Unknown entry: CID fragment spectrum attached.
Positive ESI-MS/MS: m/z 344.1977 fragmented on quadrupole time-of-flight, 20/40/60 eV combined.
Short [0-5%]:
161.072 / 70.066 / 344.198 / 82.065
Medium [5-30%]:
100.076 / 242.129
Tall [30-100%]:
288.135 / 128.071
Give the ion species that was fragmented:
[M+H]+
Product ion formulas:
288.135 C15H18N3O3+; 242.129 C14H16N3O+; 161.072 C9H9N2O+; 128.071 C6H10NO2+; 100.076 C5H10NO+; 70.066 C4H8N+
Calculated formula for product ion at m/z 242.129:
C14H16N3O+
Which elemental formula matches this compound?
C19H25N3O3
Key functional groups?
ester, tertiary amine, benzene ring, pyrrolidine, pyrimidine
Structure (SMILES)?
Cn1c(CN2CCCC2C(=O)OC(C)(C)C)nc2ccccc2c1=O
